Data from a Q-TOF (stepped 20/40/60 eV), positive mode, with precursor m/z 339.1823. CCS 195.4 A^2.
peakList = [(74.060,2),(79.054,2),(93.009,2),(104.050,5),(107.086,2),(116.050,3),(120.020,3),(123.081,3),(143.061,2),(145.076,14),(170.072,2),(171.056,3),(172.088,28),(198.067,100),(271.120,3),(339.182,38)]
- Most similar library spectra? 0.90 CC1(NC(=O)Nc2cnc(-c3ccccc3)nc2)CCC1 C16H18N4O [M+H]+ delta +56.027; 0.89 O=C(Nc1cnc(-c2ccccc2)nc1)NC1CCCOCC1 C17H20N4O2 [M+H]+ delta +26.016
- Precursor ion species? [M+H]+
- Candidate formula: C19H22N4O2
- Exercise: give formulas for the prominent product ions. 198.067 C11H8N3O+; 172.088 C10H10N3+; 104.050 C7H6N+
- Detected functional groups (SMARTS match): urea; benzene ring; pyrimidine
- Identify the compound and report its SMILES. O=C(Nc1cnc(-c2ccccc2)nc1)NC1CCOC(C2CC2)C1
